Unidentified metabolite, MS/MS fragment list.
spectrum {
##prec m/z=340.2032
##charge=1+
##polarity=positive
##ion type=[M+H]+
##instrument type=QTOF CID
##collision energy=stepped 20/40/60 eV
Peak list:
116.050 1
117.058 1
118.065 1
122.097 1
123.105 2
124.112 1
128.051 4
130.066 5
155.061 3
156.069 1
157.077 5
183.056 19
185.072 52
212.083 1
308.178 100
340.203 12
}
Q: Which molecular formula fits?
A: C20H25N3O2
Q: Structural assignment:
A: COCc1c(C(=O)N2CCCC3CCCC32)cnn1-c1ccccc1
